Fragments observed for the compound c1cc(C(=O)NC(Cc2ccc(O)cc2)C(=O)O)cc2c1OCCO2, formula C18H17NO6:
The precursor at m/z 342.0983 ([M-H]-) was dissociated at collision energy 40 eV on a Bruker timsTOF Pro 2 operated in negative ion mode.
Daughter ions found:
HIGH (above 30% of base peak)	178.050 [C9H8NO3-] / 119.050 [C8H7O-] / 272.094 [C15H14NO4-] / 298.107 [C17H16NO4-] / 164.034 [C8H6NO3-]
MID (5-30%)	107.049 [C7H7O-] / 135.046 [C8H7O2-] / 225.054 / 152.035 [C7H6NO3-] / 109.029 [C6H5O2-] / 107.013 [C6H3O2-] / 160.040 [C9H6NO2-] / 162.058 / 137.024 [C7H5O3-] / 163.028 [C8H5NO3-] / 93.034 [C6H5O-]
